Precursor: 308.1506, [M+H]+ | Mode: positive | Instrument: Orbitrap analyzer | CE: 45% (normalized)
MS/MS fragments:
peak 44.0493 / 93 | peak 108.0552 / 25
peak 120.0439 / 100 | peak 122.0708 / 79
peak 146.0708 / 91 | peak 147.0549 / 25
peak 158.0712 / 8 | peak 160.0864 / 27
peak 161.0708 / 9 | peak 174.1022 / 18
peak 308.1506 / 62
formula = C17H17N5O
fragments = 160.0864 C9H10N3+, 146.0708 C8H8N3+, 122.0708 C6H8N3+, 120.0439 C7H6NO+, 44.0493 C2H6N+
smiles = c1cnc(N2CC3CN(c4nc5ccccc5o4)CC3C2)nc1
name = 2-[5-(pyrimidin-2-yl)-octahydropyrrolo[3,4-c]pyrrol-2-yl]-1,3-benzoxazole
